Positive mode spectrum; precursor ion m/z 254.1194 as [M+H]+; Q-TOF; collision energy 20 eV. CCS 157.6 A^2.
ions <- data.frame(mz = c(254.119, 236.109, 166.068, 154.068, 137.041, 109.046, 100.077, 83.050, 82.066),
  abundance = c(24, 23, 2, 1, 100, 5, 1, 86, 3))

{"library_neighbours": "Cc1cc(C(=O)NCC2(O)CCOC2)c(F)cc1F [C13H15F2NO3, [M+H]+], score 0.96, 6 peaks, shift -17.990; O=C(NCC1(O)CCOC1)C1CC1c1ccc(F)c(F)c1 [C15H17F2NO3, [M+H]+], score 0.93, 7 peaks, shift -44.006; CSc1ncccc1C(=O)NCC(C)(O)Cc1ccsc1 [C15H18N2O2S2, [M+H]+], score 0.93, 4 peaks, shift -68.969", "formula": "C13H16FNO3", "diagnostic_ions": "109.046 = fluorobenzyl", "name": "3-fluoro-N-[(3-hydroxyoxolan-3-yl)methyl]-5-methylbenzamide", "smiles": "Cc1cc(F)cc(C(=O)NCC2(O)CCOC2)c1"}
